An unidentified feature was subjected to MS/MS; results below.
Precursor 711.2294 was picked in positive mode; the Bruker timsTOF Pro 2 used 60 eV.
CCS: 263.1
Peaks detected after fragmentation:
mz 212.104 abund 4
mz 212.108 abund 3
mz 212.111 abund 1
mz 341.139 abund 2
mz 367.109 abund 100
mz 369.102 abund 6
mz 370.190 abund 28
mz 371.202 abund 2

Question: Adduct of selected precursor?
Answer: [2M+Na]+
Question: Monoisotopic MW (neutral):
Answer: 344.1195
Question: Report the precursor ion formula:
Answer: C36H40N4NaO6S2+
Question: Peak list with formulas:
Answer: 367.109 C18H20N2NaO3S+
Question: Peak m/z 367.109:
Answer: C18H20N2NaO3S+
Question: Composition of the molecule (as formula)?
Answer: C18H20N2O3S
Question: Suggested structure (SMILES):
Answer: Cc1ccc(NC(=O)C2CSCN2C(=O)c2ccc(C)o2)c(C)c1
